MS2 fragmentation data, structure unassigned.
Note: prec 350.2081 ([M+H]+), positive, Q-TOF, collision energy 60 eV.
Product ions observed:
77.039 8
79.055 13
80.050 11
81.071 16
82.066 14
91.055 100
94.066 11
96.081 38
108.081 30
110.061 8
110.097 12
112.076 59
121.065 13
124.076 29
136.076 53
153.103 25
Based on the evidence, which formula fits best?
C18H27N3O4
Canonical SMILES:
COc1ccccc1CN(C)C(=O)CN1CCCC(O)(CC(N)=O)C1
